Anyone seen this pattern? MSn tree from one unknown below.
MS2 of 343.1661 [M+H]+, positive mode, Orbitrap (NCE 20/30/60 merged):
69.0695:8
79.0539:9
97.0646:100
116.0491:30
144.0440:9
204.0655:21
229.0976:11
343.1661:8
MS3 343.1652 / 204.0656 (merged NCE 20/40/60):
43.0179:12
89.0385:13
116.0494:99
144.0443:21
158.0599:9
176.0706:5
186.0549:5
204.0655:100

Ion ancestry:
C19H23N2O4+, minus C8H13NO gives C11H10NO3+
FORMULA: C19H22N2O4
NAME: 4-(5-methyl-2-phenyl-1,3-oxazole-4-carbonyl)-1,8-dioxa-4-azaspiro[5.5]undecane
SMILES: Cc1oc(-c2ccccc2)nc1C(=O)N1CCOC2(CCCOC2)C1
